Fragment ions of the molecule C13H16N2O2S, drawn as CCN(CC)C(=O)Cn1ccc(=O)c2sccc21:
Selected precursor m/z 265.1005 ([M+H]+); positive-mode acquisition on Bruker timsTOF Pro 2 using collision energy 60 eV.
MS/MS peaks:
136.0223 -- 100; 164.0173 -- 38; 86.0977 -- 23; 165.0241 -- 22
109.0115 -- 13; 110.0070 -- 9; 137.0066 -- 8; 72.0816 -- 7
110.0191 -- 7; 126.0023 -- 5; 152.0173 -- 4; 110.9907 -- 4
